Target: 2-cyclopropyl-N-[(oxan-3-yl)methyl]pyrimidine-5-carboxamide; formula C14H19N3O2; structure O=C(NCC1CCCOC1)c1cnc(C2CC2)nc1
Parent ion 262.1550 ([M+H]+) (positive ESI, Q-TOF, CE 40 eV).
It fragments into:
176.082 <111> = C9H10N3O+;
164.082 <113> = C8H10N3O+;
149.071 <280> = C8H9N2O+;
147.056 <999> = C8H7N2O+;
137.071 <217>;
121.076 <322> = C7H9N2+;
120.045 <33>;
119.060 <732> = C7H7N2+;
118.053 <32> = C7H6N2+;
114.091 <34> = C6H12NO+;
97.065 <41> = C6H9O+;
94.066 <54> = C6H8N+;
93.045 <124> = C5H5N2+;
92.050 <270> = C6H6N+;
82.029 <228> = C4H4NO+;
81.070 <28> = C6H9+;
81.045 <52> = C4H5N2+;
80.050 <26> = C5H6N+;
70.028 <52> = C3H4NO+;
68.049 <33> = C4H6N+
Ion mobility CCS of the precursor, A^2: 167.4
